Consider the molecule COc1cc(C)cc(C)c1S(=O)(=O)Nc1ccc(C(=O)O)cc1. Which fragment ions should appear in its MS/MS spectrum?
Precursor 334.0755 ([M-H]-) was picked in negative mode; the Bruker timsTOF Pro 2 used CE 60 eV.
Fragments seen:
strong (>30%): 91.0424 [C6H5N-] 135.0321 90.0347 [C6H4N-] 210.0924 92.0504 [C6H6N-]
medium (5-30%): 208.0769 163.0102 [C8H5NOS-] 120.0573 [C8H8O-]
Collision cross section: 176.7
